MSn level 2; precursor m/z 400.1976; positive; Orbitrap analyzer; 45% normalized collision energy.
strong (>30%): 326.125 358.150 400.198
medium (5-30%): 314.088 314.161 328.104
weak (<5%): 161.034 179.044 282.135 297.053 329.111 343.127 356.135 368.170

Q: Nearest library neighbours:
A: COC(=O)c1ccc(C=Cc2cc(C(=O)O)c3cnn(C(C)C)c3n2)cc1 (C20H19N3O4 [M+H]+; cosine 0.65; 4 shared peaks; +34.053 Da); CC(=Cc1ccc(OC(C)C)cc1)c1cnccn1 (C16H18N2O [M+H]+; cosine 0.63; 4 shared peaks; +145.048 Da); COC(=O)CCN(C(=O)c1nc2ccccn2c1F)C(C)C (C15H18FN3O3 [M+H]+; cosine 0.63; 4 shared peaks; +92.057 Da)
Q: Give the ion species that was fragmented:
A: [M+H]+
Q: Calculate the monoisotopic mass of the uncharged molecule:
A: 399.1907
Q: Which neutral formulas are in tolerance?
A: C20H25N5O4 (-0.8 ppm), C21H26FN5S (+2.6 ppm), C14H34N5O2PS2 (+2.9 ppm), C16H32F2N3O2PS (-4.4 ppm), C17H32ClF2N3OS (-4.9 ppm); 39 CHNOPSFCl formulas within 5 ppm
Q: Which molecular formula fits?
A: C20H25N5O4
Q: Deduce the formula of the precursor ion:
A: C20H26N5O4+
Q: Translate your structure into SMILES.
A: CCC1C(=O)N(C)c2cnc(Nc3ccc(C(=O)O)cc3OC)nc2N1C(C)C
